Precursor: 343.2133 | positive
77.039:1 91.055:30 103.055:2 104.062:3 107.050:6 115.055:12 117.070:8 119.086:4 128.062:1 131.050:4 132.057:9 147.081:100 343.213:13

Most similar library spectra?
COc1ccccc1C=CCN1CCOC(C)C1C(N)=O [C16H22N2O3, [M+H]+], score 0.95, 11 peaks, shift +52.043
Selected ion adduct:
[M+H]+
MolecularFormula:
C19H26N4O2
Assigned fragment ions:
147.081 C10H11O+, 132.057 C7H6N3+, 131.050 C9H7O+, 119.086 C9H11+, 117.070 C9H9+, 115.055 C9H7+, 107.050 C7H7O+, 91.055 C7H7+
Structure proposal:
COc1ccccc1C=CCN1CCCC(O)(Cc2nncn2C)C1
MS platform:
Bruker timsTOF Pro 2
Which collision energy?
stepped 20/40/60 eV
CCS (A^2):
187.0
